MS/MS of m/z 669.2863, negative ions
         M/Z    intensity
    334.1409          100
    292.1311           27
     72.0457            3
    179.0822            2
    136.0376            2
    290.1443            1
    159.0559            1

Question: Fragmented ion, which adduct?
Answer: [2M-H]-
Question: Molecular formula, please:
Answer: C16H21N3O5
Question: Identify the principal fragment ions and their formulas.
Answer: 334.1409 C16H20N3O5-; 292.1311 C14H18N3O4-; 72.0457 C3H6NO-
Question: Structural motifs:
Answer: carboxylic acid, amide, pyridine, morpholine
Question: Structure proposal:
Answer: CC(=O)N(CC(=O)O)CC1CN(C(=O)c2cncc(C)c2)CCO1
Question: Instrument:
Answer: Bruker timsTOF Pro 2
Question: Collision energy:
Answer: stepped 20/40/60 eV
Question: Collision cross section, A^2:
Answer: 244.6
